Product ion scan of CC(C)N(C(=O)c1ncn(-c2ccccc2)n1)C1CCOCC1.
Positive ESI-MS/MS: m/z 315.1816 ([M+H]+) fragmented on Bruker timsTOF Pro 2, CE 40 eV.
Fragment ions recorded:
#ProductMz, Relative intensity
172.051, 100
189.079, 15
190.065, 8
171.067, 4
